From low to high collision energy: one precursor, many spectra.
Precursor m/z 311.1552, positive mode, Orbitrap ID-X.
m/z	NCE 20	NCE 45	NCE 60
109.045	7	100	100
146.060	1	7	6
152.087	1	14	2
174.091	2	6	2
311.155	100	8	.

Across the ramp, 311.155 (C19H20FN2O+) is the base peak at the low end and 109.045 (C7H6F+) at the high end.
Q: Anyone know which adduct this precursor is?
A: [M+H]+
Q: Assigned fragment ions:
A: 152.087 C9H11FN+; 109.045 C7H6F+
Q: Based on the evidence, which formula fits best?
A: C19H19FN2O
Q: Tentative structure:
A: Fc1ccccc1CN1CCCC(c2nc3ccccc3o2)C1
